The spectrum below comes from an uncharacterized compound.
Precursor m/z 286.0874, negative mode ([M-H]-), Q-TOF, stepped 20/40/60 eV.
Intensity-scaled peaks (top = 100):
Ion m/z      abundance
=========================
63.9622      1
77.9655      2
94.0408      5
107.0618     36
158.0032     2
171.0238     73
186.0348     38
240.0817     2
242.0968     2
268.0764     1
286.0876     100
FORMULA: C11H17N3O4S
SMILES: O=S(=O)(NC(C(=O)O)C(C)C)c1cnc2n1CCC2
